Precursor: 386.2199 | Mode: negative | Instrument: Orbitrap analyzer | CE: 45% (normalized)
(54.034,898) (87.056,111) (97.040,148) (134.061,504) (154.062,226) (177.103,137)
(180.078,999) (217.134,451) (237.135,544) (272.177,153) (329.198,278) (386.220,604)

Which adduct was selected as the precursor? [M-H]-. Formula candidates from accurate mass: C11H31FN9O3P (+0.1 ppm), C20H29N5O3 (+0.4 ppm), C20H37NO2S2 (+1.6 ppm), C15H29F4N5O2 (+3.7 ppm), C18H34N3O4P (-3.9 ppm); 23 CHNOPSFCl formulas within 5 ppm. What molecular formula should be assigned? C20H29N5O3. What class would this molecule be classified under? Diazinanes / Piperazines. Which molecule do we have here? urapidil. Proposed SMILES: COc1ccccc1N1CCN(CCCNc2cc(=O)n(C)c(=O)n2C)CC1.
